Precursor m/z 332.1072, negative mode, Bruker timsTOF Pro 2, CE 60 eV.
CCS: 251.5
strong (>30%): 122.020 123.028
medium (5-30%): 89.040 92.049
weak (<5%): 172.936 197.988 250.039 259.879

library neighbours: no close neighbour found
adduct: [M-H]-
candidate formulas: C16H19N3O3S (-0.7 ppm), C24H15NO (-2.7 ppm), C10H25Cl2N5OS (-3.6 ppm), C16H16FN3O4 (+6.0 ppm), C11H25ClFN3OS2 (+10.0 ppm); 67 CHNOPSFCl formulas within 10 ppm
formula: C16H19N3O3S
fragments: 123.028 C7H7S-, 122.020 C7H6S-, 92.049 C6H6N-
smiles: Cc1nn(C)c(C)c1CN1C(=O)CC(C(=O)O)C1c1cccs1
